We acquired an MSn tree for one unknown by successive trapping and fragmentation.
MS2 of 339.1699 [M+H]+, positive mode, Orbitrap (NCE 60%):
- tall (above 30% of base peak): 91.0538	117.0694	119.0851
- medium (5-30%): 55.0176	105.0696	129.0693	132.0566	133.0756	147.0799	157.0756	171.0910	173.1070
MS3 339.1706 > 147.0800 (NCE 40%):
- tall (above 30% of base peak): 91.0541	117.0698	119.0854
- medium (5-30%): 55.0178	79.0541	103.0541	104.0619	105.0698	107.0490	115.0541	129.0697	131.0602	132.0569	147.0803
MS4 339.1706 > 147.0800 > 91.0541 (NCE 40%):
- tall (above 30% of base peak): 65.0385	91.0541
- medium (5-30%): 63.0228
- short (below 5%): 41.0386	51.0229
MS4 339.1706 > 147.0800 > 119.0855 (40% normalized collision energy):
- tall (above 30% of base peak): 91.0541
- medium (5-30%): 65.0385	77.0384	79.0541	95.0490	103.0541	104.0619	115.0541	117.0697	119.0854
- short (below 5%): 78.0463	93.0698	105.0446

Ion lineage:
C20H23N2O3+ -(C10H12N2O2)-> C10H11O+ -(C3H4O)-> C7H7+
C20H23N2O3+ -(C10H12N2O2)-> C10H11O+ -(CO)-> C9H11+
Q: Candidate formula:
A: C20H22N2O3
Q: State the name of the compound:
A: 2-(2-methyl-1H-benzimidazol-1-yl)-1-[(3-methylphenoxy)methyl]ethyl acetate
Q: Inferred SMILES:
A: CC(=O)OC(COc1cccc(C)c1)Cn1c(C)nc2ccccc21
